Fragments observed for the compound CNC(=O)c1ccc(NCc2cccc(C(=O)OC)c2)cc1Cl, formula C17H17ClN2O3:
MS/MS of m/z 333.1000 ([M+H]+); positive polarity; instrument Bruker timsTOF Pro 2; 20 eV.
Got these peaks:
149.0605:6[C9H9O2+] 276.0780:4[C15H15ClNO2+] 301.0749:100[C16H14ClN2O2+] 302.0587:57[C16H13ClNO3+] 333.1008:51[C17H18ClN2O3+]
CCS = 178.0
